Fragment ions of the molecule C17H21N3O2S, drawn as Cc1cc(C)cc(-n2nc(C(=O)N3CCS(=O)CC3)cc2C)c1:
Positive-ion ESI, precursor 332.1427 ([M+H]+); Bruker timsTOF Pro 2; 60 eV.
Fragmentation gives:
169.0768 (1000)[C11H9N2+] 170.0842 (690)[C11H10N2+] 213.1031 (421)[C13H13N2O+] 155.0610 (327) 115.0548 (144) 143.0735 (137) 144.0811 (108) 117.0704 (76) 142.0666 (56) 158.0975 (55) 105.0708 (51)[C8H9+] 168.0723 (51) 91.0550 (49)[C7H7+]
